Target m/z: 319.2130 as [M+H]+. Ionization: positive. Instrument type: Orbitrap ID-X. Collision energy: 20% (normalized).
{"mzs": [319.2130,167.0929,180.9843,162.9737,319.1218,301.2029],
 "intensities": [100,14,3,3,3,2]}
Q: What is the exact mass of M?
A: 318.2056
Q: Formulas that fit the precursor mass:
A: C17H26N4O2 (+0.5 ppm), C17H34OS2 (+1.9 ppm), C14H27FN4O3 (-3.1 ppm); 8 CHNOPSFCl formulas within 5 ppm
Q: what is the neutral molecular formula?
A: C17H26N4O2
Q: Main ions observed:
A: 167.0929 C7H11N4O+
Q: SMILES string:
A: CN1CCn2nc(NC(=O)CCC3CCCCCC3)cc2C1=O
